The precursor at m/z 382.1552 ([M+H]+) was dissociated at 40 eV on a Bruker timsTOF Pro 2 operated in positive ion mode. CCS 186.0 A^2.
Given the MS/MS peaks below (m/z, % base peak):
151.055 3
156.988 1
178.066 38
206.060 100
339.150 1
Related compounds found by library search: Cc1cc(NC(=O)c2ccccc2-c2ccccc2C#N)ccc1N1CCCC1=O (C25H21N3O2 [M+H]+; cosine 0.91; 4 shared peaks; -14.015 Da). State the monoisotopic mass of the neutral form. 381.1477. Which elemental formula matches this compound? C24H19N3O2. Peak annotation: 206.060 C14H8NO+; 178.066 C13H8N+; 151.055 C12H7+. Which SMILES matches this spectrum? C1CCN(c2ccc(NC(=O)c3ccccc3-c3ccccc3C#N)cc2)C1=O.
